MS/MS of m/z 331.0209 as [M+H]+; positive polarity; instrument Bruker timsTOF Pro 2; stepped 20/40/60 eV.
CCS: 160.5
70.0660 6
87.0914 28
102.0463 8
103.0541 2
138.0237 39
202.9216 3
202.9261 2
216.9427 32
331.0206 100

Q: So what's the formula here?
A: C13H16BrClN2O
Q: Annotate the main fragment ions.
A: 216.9427 C8H7BrCl+; 138.0237 C8H7Cl+; 102.0463 C8H6+; 87.0914 C4H11N2+; 70.0660 C4H8N+
Q: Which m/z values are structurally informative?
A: 70.0660 = pyrrolinium (proline/pyrrolidine immonium)
Q: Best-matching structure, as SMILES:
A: NC1CCN(C(=O)CCc2cc(Cl)ccc2Br)C1
